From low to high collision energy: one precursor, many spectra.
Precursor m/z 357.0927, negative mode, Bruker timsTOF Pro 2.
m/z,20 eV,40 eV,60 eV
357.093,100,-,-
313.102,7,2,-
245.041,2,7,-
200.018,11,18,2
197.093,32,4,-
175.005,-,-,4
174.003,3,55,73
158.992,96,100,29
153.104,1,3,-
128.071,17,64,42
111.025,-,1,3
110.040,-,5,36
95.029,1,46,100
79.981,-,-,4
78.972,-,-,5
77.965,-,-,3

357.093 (C15H18FN2O5S-) rules the low-energy spectrum, and 95.029 (C6H4F-) rules the high-energy one.
Question: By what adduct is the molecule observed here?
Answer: [M-H]-
Question: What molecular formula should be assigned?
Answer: C15H19FN2O5S
Question: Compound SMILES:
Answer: CC(NS(=O)(=O)c1ccc(F)cc1)C(=O)NC1(C(=O)O)CCCC1
